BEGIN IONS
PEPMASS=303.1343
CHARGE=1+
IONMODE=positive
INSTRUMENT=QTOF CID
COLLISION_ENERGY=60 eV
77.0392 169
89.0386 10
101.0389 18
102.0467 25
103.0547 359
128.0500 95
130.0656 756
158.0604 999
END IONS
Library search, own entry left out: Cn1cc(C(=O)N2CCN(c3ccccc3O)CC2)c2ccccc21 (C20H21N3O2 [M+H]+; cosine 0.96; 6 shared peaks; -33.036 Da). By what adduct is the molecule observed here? [M+H]+. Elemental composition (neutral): C16H18N2O4. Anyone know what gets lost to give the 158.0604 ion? C6H11NO3. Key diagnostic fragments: 130.0656 = indolylmethyl (quinolinium); 77.0392 = phenyl. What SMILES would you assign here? Cn1cc(C(=O)N2CCOCC2CC(=O)O)c2ccccc21. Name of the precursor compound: 2-[4-(1-methyl-1H-indole-3-carbonyl)morpholin-3-yl]acetic acid.
